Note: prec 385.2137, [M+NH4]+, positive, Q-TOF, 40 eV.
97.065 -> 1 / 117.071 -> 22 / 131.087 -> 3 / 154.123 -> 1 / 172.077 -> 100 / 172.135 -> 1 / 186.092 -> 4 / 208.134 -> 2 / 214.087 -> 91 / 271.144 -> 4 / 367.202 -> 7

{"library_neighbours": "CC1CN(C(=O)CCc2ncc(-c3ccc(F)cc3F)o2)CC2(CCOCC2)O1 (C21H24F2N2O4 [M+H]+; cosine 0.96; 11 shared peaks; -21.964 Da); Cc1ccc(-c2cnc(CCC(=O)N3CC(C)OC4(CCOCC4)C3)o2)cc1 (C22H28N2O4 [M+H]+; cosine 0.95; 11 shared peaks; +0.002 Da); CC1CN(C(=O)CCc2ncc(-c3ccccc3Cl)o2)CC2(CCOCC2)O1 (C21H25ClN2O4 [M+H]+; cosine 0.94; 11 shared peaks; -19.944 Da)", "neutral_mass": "367.1808", "candidate_formulas": "C16H31Cl2N3O2 (+1.5 ppm), C20H22FN5O (-2.6 ppm), C22H25NO4 (+4.1 ppm), C22H26ClN3 (-4.5 ppm), C23H26FNS (+7.8 ppm); 50 CHNOPSFCl formulas within 10 ppm", "formula": "C20H22FN5O", "smiles": "Cc1nc2ccc(NC(=O)C3CCCCN3Cc3ccc(F)cc3)cn2n1"}
